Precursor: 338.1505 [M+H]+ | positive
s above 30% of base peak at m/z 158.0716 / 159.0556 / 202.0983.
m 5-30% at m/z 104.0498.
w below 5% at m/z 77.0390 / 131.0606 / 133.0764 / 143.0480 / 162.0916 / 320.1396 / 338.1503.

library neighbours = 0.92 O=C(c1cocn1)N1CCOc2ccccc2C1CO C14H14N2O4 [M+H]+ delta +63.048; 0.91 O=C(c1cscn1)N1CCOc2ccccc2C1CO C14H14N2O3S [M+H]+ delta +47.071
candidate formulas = C19H19N3O3 (+1.7 ppm), C11H20F5N3O3 (+2.2 ppm), C17H21F2N3S (+2.4 ppm); 48 CHNOPSFCl formulas within 10 ppm
formula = C19H19N3O3
fragments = 202.0983 C11H12N3O+; 159.0556 C9H7N2O+; 158.0716 C9H8N3+; 131.0606 C8H7N2+; 104.0498 C7H6N+; 77.0390 C6H5+
smiles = Cn1nc(C(=O)N2CCOc3ccccc3C2CO)c2ccccc21
name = [4-(1-methyl-1H-indazole-3-carbonyl)-2,3,4,5-tetrahydro-1,4-benzoxazepin-5-yl]methanol
instrument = Bruker timsTOF Pro 2
collision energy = 20/40/60 eV combined
ccs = 254.1
